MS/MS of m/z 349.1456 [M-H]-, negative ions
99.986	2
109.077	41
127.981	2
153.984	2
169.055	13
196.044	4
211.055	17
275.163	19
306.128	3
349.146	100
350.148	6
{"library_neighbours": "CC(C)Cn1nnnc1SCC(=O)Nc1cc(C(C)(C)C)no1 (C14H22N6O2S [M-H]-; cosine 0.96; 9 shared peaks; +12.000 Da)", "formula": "C15H22N6O2S", "rdbe": "8", "smiles": "CC(C)(C)c1cc(NC(=O)CSc2nnnn2C2CCCC2)on1", "instrument": "Bruker timsTOF Pro 2", "collision_energy": "stepped 20/40/60 eV", "ccs": "184.6"}
